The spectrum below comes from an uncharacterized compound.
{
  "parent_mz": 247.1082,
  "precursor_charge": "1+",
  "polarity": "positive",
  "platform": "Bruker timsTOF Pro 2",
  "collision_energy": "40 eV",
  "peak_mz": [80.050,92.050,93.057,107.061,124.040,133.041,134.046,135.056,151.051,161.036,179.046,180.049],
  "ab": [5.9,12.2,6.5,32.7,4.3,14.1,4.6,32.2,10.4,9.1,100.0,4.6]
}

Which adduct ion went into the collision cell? [M+H]+. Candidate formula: C13H14N2O3. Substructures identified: carboxylic acid, benzene ring, imidazole. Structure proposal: O=C(O)c1ccc2c(c1)[nH]c(=O)n2C1CCCC1.
